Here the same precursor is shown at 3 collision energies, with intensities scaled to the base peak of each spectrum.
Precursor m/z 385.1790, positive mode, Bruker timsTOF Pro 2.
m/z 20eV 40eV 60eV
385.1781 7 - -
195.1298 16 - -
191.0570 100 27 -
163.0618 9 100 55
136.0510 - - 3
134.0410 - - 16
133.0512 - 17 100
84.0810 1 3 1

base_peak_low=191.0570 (C8H7N4O2+); base_peak_high=133.0512 (C6H5N4+)
1. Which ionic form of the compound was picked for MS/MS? [M+H]+
2. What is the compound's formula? C19H21FN6O2
3. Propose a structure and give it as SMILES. Cn1ncc2c(=O)n(CC(=O)N3CCC(Nc4ccccc4F)CC3)cnc21
4. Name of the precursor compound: 5-(2-{4-[(2-fluorophenyl)amino]piperidin-1-yl}-2-oxoethyl)-1-methyl-1H,4H,5H-pyrazolo[3,4-d]pyrimidin-4-one
